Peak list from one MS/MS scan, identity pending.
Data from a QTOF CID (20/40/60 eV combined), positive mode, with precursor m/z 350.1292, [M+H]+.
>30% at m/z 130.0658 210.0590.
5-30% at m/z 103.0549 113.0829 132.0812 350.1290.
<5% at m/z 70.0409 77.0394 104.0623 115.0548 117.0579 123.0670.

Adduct [M+H]+ -> M = 350.1292 - 1.0073 = 349.1219 Da
Elemental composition C15H19N5O3S (+3.0 ppm, RDBE 9), picked from 80 formulas within 10 ppm.
Observed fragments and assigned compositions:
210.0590 C10H12NO2S+, loss of C5H8N4O
132.0812 C9H10N+, loss of C6H10N4O3S
130.0658 C9H8N+, loss of C6H12N4O3S
113.0829 C4H9N4+, loss of C11H11NO3S
103.0549 C8H7+, loss of C7H13N5O3S
70.0409 C2H4N3+, loss of C13H16N2O3S
Spectrum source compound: CN(Cc1nnc[nH]1)C(=O)C1Cc2ccccc2CN1S(C)(=O)=O, C15H19N5O3S.
